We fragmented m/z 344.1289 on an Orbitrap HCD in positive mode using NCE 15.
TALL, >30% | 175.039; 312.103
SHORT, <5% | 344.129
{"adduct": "[M+H]+", "neutral_mass": "343.1220", "candidate_formulas": "C19H18FNO4 (-1.1 ppm), C11H20ClF2N5O3 (-1.9 ppm), C13H24Cl2FN3O2 (-3.9 ppm), C9H20Cl2FN9 (+3.9 ppm); 35 CHNOPSFCl formulas within 5 ppm", "formula": "C19H18FNO4", "smiles": "COc1cccc2cc(C(=O)NCC(OC)c3cccc(F)c3)oc12"}
